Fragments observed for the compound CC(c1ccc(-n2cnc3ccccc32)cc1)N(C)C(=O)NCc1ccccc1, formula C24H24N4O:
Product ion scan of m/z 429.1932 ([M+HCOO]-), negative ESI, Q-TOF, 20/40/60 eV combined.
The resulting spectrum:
major (30-100%):
193.077; 383.188
moderate (5-30%):
117.045; 163.088
minor (0-5%):
104.050; 132.045
Ion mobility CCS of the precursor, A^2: 210.7
